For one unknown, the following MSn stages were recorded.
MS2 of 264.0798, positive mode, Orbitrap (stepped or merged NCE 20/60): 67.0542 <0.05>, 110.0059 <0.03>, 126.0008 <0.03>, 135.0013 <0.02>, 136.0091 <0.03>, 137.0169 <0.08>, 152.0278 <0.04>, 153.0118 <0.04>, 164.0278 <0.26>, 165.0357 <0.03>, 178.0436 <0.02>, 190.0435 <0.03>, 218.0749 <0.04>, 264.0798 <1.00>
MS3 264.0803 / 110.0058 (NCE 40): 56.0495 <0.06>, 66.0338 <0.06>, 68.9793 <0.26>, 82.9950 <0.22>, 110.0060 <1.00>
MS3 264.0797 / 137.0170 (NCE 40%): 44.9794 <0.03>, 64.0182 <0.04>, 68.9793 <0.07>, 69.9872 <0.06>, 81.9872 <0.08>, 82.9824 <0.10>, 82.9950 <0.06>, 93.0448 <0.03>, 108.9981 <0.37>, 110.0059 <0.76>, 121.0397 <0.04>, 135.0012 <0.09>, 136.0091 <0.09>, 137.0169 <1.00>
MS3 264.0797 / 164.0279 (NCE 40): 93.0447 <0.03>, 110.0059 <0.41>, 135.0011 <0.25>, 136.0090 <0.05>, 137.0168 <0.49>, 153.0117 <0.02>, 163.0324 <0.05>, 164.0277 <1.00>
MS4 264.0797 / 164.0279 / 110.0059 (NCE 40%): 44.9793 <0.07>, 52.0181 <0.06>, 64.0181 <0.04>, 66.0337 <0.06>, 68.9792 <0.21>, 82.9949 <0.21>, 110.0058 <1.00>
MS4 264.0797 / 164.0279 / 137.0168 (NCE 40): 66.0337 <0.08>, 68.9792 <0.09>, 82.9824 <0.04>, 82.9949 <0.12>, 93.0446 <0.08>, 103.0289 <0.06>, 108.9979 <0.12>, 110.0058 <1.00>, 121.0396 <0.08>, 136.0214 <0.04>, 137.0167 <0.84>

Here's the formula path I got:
C12H14N3O2S+, minus C6H9NO2 gives C6H5N2S+
C12H14N3O2S+, minus C5H8O2 gives C7H6N3S+, minus C2H2N2 gives C5H4NS+
C12H14N3O2S+, minus C5H8O2 gives C7H6N3S+, minus CHN gives C6H5N2S+
Ionized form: [M+H]+
Molecular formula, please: C12H13N3O2S
Annotation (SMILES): O=C(O)C1CCCN(c2ncnc3sccc23)C1
